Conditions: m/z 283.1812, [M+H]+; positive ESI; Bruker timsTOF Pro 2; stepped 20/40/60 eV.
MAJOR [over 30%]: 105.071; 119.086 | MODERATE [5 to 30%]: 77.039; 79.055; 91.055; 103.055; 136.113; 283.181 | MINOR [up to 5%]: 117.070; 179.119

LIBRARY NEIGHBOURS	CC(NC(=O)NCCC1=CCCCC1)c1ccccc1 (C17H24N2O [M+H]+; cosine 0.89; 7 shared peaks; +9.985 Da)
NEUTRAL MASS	282.1732
FORMULA	C18H22N2O
PRECURSOR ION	C18H23N2O+
RDBE	9
SMILES	Cc1ccc(CNC(=O)NCCc2ccccc2C)cc1
NAME	1-[2-(2-methylphenyl)ethyl]-3-[(4-methylphenyl)methyl]urea
